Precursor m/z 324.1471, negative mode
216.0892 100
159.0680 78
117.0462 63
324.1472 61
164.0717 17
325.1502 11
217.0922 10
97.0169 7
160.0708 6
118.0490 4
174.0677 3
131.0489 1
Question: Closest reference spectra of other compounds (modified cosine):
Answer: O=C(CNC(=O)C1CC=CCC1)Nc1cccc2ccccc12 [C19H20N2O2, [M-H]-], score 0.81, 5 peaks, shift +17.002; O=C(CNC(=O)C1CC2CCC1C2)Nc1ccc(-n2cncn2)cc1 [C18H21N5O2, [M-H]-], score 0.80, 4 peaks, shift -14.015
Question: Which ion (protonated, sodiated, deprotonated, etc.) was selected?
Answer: [M-H]-
Question: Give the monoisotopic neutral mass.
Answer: 325.1539
Question: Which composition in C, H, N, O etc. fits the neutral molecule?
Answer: C17H19N5O2
Question: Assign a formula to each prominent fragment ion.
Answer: 216.0892 C10H10N5O-; 159.0680 C8H7N4-; 117.0462 C7H5N2-
Question: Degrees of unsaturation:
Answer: 11
Question: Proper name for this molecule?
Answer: 2-(cyclopent-2-en-1-yl)-N-({[4-(1H-1,2,4-triazol-1-yl)phenyl]carbamoyl}methyl)acetamide
Question: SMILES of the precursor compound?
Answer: O=C(CC1C=CCC1)NCC(=O)Nc1ccc(-n2cncn2)cc1
Question: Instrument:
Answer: Bruker timsTOF Pro 2
Question: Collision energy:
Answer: 20/40/60 eV combined
Question: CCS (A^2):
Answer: 188.3
